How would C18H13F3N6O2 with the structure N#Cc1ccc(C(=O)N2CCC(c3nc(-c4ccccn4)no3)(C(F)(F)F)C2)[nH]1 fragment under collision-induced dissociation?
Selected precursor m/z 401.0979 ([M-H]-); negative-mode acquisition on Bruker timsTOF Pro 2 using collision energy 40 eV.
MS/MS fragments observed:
strong (>30%): 91.0300 [C5H3N2-] 146.0363 [C7H4N3O-] 160.0513 [C8H6N3O-] 176.0267 184.0157 204.0219 223.0628 [C12H7N4O-] 243.0688 [C12H8FN4O-]
medium (5-30%): 118.0410 [C6H4N3-] 133.0203 137.0157 139.0305 194.0348 [C11H4N3O-] 196.0506 [C11H6N3O-] 254.0554 [C11H7F3N3O-] 283.0804
